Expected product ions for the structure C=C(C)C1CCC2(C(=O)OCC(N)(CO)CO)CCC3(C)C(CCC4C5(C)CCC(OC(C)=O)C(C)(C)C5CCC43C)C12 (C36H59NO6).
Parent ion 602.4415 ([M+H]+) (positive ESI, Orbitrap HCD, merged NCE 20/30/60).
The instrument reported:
m/z,I(rel),Annotation
81.0697,36,C6H9+
95.0854,62,C7H11+
104.0705,45,C4H10NO2+
107.0854,42,C8H11+
109.1011,34,C8H13+
119.0855,34,C9H11+
121.1011,35,C9H13+
122.0811,32,C4H12NO3+
133.1012,32,C10H13+
189.1641,76,C14H21+
191.1797,100,C14H23+
203.1798,95,C15H23+
